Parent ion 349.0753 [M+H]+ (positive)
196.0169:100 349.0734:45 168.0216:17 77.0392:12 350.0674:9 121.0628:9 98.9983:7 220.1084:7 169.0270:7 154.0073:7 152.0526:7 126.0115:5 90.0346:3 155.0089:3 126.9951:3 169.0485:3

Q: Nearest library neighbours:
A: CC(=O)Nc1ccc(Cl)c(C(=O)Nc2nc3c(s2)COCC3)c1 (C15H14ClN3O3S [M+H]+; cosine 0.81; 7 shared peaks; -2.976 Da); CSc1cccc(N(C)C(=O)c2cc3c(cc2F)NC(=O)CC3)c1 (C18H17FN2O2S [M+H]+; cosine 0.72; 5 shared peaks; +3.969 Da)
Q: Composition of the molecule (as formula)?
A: C17H14ClFN2O3
Q: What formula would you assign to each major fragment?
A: 121.0628 C8H9O+
Q: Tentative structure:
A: CC(=O)Nc1ccc(Cl)c(C(=O)N2CCOc3ccc(F)cc32)c1
Q: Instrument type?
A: Bruker timsTOF Pro 2
Q: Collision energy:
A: 20/40/60 eV combined
Q: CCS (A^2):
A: 189.3
